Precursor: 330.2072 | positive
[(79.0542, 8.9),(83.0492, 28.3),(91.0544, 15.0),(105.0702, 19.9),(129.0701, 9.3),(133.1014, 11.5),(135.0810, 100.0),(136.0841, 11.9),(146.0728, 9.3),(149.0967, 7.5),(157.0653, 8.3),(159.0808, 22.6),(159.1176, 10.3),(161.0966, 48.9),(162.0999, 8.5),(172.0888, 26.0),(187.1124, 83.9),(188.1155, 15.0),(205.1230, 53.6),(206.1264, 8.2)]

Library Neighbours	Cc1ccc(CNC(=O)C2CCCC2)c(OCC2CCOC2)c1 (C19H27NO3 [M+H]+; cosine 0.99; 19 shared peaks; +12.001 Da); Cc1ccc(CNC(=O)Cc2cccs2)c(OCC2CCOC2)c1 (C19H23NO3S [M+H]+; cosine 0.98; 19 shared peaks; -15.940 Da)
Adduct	[M+H]+
Formula	C20H27NO3
Precursor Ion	C20H28NO3+
Fragments	205.1230 C13H17O2+; 187.1124 C13H15O+; 172.0888 C12H12O+; 161.0966 C11H13O+; 159.0808 C11H11O+; 135.0810 C9H11O+; 105.0702 C8H9+; 83.0492 C5H7O+
Diagnostic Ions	91.0544 = benzyl/tropylium
Smiles	Cc1ccc(CNC(=O)CC2C=CCC2)c(OCC2CCOC2)c1
Instrument	Bruker timsTOF Pro 2
Collision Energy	20/40/60 eV combined
Ccs	180.2
